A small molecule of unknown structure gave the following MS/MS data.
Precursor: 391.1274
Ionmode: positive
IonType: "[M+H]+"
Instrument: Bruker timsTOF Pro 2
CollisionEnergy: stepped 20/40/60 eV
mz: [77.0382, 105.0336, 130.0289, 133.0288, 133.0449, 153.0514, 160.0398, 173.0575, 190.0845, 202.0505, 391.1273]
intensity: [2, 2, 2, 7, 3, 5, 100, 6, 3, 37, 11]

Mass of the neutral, [M+H]+ basis: 391.1274 - 1.0073 = 390.1201 Da
Accurate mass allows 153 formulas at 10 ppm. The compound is C20H17F3N2O3 (+2.6 ppm, 12 rings plus double bonds).
Reading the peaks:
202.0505 C11H8NO3+, loss of C9H10F3N
173.0575 C9H8F3+, loss of C11H10N2O3
160.0398 C9H6NO2+, loss of C11H12F3NO
153.0514 C9H7F2+, loss of C11H11FN2O3
133.0288 C8H5O2+, loss of C12H13F3N2O
Substructures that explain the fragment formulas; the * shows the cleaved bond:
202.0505 *C(=O)CCN1C(=O)c2ccccc2C1=O
173.0575 *CCc1ccc(C(F)(F)F)cc1
160.0398 *CN1C(=O)c2ccccc2C1=O
133.0288 *C(=O)c1ccccc1C(*)=O
In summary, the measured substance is c12ccccc1C(=O)N(CCC(=O)NCCc1ccc(C(F)(F)F)cc1)C2=O, of composition C20H17F3N2O3.
